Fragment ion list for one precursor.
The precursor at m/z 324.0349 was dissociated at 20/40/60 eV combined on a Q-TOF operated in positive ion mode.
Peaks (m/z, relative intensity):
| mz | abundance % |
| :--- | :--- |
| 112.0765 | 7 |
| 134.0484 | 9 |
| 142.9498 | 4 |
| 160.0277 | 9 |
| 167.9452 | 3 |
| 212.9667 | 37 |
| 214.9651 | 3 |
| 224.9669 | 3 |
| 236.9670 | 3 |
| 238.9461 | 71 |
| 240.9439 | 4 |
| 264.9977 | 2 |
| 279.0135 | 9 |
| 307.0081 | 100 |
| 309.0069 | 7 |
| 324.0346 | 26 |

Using [M+H]+, the arithmetic 324.0349 - 1.0073 gives 323.0276 Da for M.
Allowing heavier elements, C13H14BrN3O2 fits at +2.1 ppm (RDBE 8).
Taking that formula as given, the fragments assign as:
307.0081 C13H12BrN2O2+, loss of ammonia (H3N)
279.0135 C12H12BrN2O+, loss of formamide (or NH3 + CO) (CH3NO)
236.9670 C9H6BrN2O+, loss of C4H9NO
212.9667 C7H6BrN2O+, loss of C6H9NO
167.9452 C6H3BrN+, loss of C7H12N2O2
134.0484 C7H6N2O+, loss of C6H9BrNO
112.0765 C6H10NO+, loss of C7H5BrN2O
Portions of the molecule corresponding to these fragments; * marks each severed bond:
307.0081 *C(=O)CC1(CNc2nc3cc(Br)ccc3o2)CC1
279.0135 *CC1(CNc2nc3cc(Br)ccc3o2)CC1
212.9667 *Nc1nc2cc(Br)ccc2o1
134.0484 *Nc1nc2cc(*)ccc2o1
We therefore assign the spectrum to NC(=O)CC1(CNc2nc3cc(Br)ccc3o2)CC1, a compound of formula C13H14BrN3O2.
